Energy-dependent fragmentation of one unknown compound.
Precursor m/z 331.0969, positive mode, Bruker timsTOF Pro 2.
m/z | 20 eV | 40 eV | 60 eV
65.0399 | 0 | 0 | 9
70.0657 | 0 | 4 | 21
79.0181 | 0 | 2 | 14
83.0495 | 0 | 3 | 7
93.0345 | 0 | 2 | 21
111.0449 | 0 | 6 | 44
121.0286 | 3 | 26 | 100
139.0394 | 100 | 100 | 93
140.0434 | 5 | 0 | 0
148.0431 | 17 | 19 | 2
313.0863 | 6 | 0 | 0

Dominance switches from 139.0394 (C7H7O3+) to 121.0286 (C7H5O2+) across the collision energy range.
{"adduct": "[M+H]+", "formula": "C13H18N2O6S", "name": "5-{[(1-methanesulfonylpyrrolidin-2-yl)formamido]methyl}-2-methylfuran-3-carboxylic acid", "smiles": "Cc1oc(CNC(=O)C2CCCN2S(C)(=O)=O)cc1C(=O)O"}
